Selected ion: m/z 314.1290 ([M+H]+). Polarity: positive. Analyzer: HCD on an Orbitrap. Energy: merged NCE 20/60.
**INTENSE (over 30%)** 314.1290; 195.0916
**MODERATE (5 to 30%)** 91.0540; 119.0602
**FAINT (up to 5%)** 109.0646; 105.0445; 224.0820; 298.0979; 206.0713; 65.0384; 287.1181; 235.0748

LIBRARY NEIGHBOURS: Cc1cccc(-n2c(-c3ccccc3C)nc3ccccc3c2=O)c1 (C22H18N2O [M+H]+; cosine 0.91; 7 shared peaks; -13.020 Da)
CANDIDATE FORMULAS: C20H15N3O (+0.7 ppm), C10H24N3O4PS (-2.5 ppm), C10H21FN3O5P (+4.6 ppm), C18H20NO2P (-4.6 ppm), C15H15F4N3 (+4.8 ppm); 20 CHNOPSFCl formulas within 5 ppm
FORMULA: C20H15N3O
SMILES: Cc1ccc(-n2c(-c3cccnc3)nc3ccccc3c2=O)cc1
